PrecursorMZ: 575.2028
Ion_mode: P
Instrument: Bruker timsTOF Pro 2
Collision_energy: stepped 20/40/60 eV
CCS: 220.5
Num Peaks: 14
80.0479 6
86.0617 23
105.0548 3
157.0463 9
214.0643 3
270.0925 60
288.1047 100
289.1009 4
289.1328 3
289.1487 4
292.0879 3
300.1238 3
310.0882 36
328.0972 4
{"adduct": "[2M+H]+", "formula": "C13H15F2NO4", "fragments": "288.1047 C13H16F2NO4+; 157.0463 C8H7F2O+; 86.0617 C4H8NO+; 80.0479 C5H6N+", "smiles": "CC(CNC(=O)Cc1ccc(OC(F)F)cc1)C(=O)O"}
